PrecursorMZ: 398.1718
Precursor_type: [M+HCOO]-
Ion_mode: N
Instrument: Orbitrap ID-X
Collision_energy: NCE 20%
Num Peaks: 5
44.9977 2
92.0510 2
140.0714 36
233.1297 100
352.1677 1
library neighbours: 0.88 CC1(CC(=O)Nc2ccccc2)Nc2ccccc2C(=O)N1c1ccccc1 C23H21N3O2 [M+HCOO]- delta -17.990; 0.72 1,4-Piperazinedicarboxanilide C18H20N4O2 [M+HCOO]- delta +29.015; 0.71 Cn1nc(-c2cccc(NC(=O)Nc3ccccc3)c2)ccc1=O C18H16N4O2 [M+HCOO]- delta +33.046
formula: C20H23N3O3
fragments: 233.1297 C13H17N2O2-, 140.0714 C7H10NO2-
smiles: O=C(Nc1ccccc1)NC1CCCC(OC(=O)Nc2ccccc2)C1
